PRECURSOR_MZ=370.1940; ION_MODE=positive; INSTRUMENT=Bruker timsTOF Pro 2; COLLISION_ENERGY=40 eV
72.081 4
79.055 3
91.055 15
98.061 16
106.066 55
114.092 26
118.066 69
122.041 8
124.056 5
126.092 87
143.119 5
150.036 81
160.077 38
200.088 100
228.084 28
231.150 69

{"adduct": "[M+H]+", "neutral_mass": "369.1853", "formula": "C21H24FN3O2", "groups": "amide, secondary amine, benzene ring, pyrrolidine, aryl fluoride", "smiles": "O=C(Nc1ccc(F)cc1)C(NCCC(=O)N1CCCC1)c1ccccc1", "name": "N-(4-fluorophenyl)-2-{[3-oxo-3-(pyrrolidin-1-yl)propyl]amino}-2-phenylacetamide"}
